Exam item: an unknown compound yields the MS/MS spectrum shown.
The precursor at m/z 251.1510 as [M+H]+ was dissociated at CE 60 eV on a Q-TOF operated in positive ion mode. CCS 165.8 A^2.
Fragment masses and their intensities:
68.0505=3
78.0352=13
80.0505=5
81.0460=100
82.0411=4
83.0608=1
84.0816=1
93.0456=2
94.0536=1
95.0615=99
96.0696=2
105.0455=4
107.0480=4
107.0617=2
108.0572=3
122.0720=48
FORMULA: C12H18N4O2
SMILES: CNc1nc(C)cc(C(=O)NCC2CCCO2)n1
